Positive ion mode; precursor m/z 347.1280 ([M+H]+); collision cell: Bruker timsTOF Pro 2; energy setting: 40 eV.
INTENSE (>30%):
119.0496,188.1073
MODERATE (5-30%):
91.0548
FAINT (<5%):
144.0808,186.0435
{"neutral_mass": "346.1197", "precursor_ion": "C17H20ClN4O2+", "fragments": "188.1073 C12H14NO+; 119.0496 C8H7O+; 91.0548 C7H7+", "formula": "C17H19ClN4O2", "rdbe": "10", "groups": "amide; methoxy; aniline nitrogen; benzene ring; piperazine; pyrimidine; aryl chloride", "smiles": "COc1ncc(Cl)c(N2CCN(C(=O)c3ccc(C)cc3)CC2)n1"}
